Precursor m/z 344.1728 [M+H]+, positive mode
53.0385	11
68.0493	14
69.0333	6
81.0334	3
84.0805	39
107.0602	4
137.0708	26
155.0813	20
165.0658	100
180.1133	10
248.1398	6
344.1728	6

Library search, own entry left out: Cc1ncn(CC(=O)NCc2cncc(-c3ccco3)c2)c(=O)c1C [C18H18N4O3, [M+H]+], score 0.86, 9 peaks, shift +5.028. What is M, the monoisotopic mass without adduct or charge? 343.1644. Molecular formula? C17H21N5O3. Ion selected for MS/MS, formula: C17H22N5O3+. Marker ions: 84.0805 = tetrahydropyridinium (piperidine type). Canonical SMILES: Cc1ncn(CC(=O)N2CCCC(Oc3ncccn3)C2)c(=O)c1C. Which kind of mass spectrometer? Orbitrap ID-X, MSn scans merged into one pseudo-MS2. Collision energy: NCE 20/30/40/60 merged.
